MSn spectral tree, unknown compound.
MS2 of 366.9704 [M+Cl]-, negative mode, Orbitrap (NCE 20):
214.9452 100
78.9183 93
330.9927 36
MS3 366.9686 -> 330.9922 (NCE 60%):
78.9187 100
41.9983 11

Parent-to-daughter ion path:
C11H13BrClN2O5- -(ClH)-> C11H12BrN2O5-
Q: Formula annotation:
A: C11H13BrN2O5
Q: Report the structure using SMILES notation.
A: O=c1[nH]c(=O)n(C2CC(O)C(CO)O2)cc1C=CBr
Q: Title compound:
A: Brivudine
